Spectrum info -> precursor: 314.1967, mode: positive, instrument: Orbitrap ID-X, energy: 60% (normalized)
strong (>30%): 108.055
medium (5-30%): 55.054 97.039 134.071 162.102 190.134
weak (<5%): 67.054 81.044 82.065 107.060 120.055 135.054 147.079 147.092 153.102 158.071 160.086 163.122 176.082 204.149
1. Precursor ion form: [M+H]+
2. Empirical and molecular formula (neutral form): C17H23N5O
3. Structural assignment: CC(C)(C)c1ccc(OCC2CCN(c3cnccn3)C2)nn1
